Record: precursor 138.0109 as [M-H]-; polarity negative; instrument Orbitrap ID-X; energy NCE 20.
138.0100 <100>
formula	C5H2FN3O
